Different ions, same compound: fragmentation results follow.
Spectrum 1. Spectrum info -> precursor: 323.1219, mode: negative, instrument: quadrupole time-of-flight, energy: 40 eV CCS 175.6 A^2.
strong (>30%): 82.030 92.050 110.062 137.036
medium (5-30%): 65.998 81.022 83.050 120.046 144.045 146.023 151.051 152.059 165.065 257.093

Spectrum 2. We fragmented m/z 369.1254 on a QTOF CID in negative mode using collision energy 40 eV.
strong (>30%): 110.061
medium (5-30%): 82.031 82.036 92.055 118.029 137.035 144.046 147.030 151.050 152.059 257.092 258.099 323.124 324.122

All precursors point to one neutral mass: 324.1292 from 323.1219 as [M-H]-; 324.1272 from 369.1254 as [M+HCOO]-.
Identify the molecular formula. C16H18F2N2O3
Note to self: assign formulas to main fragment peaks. from the [M+HCOO]- precursor, 257.092 C14H13N2O3-; 152.059 C7H8N2O2-; 144.046 C9H6NO-; 137.035 C6H5N2O2-; 110.061 C6H8NO-
Report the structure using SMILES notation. CCc1noc(C)c1C(=O)NCc1cccc(OCC(F)F)c1
